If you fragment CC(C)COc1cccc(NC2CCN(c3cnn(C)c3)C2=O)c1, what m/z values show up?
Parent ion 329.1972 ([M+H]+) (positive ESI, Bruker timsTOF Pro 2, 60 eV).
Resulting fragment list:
110.072 | 100%;
108.056 | 46%;
109.053 | 45%;
95.061 | 28%;
136.076 | 25%;
148.040 | 21%;
81.058 | 19%;
80.050 | 18%
CCS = 189.8
